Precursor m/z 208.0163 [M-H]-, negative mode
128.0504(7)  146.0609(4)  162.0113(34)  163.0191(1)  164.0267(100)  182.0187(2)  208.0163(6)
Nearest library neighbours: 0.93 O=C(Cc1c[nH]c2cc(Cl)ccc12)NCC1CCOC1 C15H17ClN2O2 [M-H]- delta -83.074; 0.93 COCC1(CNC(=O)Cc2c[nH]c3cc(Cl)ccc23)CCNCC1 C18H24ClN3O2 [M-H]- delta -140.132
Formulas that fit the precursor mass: C5H9Cl2N5 (+0.4 ppm), C8H4FN3O3 (-0.4 ppm), C6H6F3N3S (+0.6 ppm), C9H8NO3P (-2.9 ppm), C10H8ClNO2 (-3.7 ppm)
Proposed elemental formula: C10H8ClNO2
Ion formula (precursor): C10H7ClNO2-
Label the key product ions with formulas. 164.0267 C9H7ClN-, 162.0113 C9H5ClN-, 128.0504 C9H6N-
Which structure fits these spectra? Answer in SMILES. O=C(O)Cc1c[nH]c2ccc(Cl)cc12
Compound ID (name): 5-Chloroindole-3-acetic acid
Instrument: Orbitrap ID-X, MSn scans merged into one pseudo-MS2
Collision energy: merged NCE 15/20/40/60
